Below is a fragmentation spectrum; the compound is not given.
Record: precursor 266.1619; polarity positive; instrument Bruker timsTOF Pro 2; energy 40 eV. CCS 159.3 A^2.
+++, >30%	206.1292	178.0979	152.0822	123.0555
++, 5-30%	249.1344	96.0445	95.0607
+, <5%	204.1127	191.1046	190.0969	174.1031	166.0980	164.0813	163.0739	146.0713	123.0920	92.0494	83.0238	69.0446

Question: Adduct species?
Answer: [M+H]+
Question: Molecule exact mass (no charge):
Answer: 265.1539
Question: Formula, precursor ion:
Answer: C12H20N5O2+
Question: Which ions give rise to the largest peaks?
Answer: 249.1344 C12H17N4O2+; 206.1292 C11H16N3O+; 204.1127 C11H14N3O+; 178.0979 C9H12N3O+; 152.0822 C7H10N3O+; 123.0555 C6H7N2O+; 96.0445 C5H6NO+; 95.0607 C5H7N2+
Question: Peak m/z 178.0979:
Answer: C9H12N3O+
Question: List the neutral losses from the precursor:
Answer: H3N (ammonia) to 249.1344
Question: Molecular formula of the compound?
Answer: C12H19N5O2
Question: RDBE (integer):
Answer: 6
Question: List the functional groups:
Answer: methoxy; urea; piperidine; pyrimidine
Question: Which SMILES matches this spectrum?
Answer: O=C(N)NC1CCN(c2nc(C)cc(OC)n2)CC1
